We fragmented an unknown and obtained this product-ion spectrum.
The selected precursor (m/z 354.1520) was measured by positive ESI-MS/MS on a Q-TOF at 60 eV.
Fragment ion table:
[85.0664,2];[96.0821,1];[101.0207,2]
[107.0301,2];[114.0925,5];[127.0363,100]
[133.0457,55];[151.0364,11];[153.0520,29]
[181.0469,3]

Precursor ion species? [M+H]+
What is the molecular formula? C18H21F2NO4
Q: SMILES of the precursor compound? O=C(O)CCN(CC1CCCO1)C(=O)C1CC1c1c(F)cccc1F
